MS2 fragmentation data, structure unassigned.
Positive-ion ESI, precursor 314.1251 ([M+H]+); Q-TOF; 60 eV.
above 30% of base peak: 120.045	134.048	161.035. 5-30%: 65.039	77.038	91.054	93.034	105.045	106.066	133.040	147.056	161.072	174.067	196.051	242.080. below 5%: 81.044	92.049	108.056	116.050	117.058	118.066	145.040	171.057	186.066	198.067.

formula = C15H15N5O3
smiles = Cn1c(=O)c2c(nc3n2CCN3c2ccccc2O)n(C)c1=O
